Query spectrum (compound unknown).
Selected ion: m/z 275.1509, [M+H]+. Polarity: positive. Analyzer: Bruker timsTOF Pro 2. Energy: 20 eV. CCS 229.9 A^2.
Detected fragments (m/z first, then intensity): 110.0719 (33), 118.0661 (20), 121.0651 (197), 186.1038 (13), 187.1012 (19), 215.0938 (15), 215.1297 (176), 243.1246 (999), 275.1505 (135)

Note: [M+H]+ assumed; M = 275.1509 - 1.0073 = 274.1436 Da.
How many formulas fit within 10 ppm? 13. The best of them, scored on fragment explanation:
C11H19FN4O3 -1.8 ppm, 99%
C14H18N4O2 +2.4 ppm, 100%
C12H23N2O3P -3.7 ppm, 99%
Preferred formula C14H18N4O2 -- +2.4 ppm, RDBE 8, strongest fragment support.
Product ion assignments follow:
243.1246 C13H15N4O+, loss of methanol (CH4O)
215.1297 C12H15N4+, loss of C2H4O2
121.0651 C8H9O+, loss of C6H10N4O
110.0719 C5H8N3+, loss of C9H11NO2
Best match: c1(CNC(=O)C(OC)c2ccccc2)nncn1CC [C14H18N4O2]
